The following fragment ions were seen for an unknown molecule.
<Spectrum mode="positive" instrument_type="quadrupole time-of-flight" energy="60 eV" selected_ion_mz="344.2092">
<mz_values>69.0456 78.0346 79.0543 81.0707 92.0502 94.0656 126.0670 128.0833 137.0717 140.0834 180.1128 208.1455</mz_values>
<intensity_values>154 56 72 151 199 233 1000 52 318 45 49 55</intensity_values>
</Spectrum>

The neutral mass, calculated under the [M+H]+ assumption, is 344.2092 - 1.0073 = 343.2019 Da.
Mass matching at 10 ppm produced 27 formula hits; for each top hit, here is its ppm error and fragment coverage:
C15H26FN5O3 -0.1 ppm, 100%
C16H30N3O3P -1.6 ppm, 100%
C18H25N5O2 +3.2 ppm, 100%
Parsimony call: C18H25N5O2 (+3.2 ppm, RDBE 9) beats C15H26FN5O3, which covers the fragments equally but needs more heteroatom kinds.
Fragment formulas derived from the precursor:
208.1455 C11H18N3O+, loss of C7H8N2O
137.0717 C7H9N2O+, loss of C11H17N3O
128.0833 C5H10N3O+, loss of C13H16N2O
126.0670 C5H8N3O+, loss of C13H18N2O
94.0656 C6H8N+, loss of C12H18N4O2
92.0502 C6H6N+, loss of C12H20N4O2
81.0707 C6H9+, loss of C12H17N5O2
79.0543 C6H7+, loss of C12H19N5O2
78.0346 C5H4N+, loss of C13H22N4O2
Substructures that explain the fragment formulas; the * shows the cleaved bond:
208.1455 *C1CCCCC1Cc1nn(C)c(=O)n1C
137.0717 *NC(=O)c1ccnc(C)c1
128.0833 *Cc1nn(C)c(=O)n1C
126.0670 *Cc1nn(C)c(=O)n1C
Output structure Cc1cc(C(=O)NC2CCCCC2Cc2nn(C)c(=O)n2C)ccn1, formula C18H25N5O2.
